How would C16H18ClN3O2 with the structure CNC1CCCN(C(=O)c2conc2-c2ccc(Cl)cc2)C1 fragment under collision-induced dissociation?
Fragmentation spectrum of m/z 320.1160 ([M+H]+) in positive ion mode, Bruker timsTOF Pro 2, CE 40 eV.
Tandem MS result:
84.0811   20 "C5H10N+" | 111.0003   5 "C6H4Cl+" | 150.0111   31 "C8H5ClN+" | 152.0715   2 | 178.0061   100 "C9H5ClNO+" | 206.0010   19 "C10H5ClNO2+"
CCS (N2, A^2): 173.8
